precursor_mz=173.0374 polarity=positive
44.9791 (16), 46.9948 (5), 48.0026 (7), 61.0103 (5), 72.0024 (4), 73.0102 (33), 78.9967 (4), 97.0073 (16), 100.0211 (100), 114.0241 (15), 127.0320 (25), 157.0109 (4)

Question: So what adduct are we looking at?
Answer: [M+H]+
Question: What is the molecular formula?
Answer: C6H8N2O2S
Question: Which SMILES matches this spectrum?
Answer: N(CC(=O)O)c1nc(C)cs1
Question: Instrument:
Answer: Orbitrap ID-X
Question: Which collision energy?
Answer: NCE 60
